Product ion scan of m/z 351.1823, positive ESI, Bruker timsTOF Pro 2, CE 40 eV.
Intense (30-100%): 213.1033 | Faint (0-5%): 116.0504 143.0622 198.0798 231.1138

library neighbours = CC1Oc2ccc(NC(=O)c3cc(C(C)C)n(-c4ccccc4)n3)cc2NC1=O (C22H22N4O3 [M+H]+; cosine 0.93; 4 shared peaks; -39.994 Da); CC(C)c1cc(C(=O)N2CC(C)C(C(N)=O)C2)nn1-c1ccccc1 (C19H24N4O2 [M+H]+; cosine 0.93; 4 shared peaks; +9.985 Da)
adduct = [M+H]+
formula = C20H22N4O2
smiles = COc1ccc(N(C)C(=O)c2cc(C(C)C)n(-c3ccccc3)n2)cn1
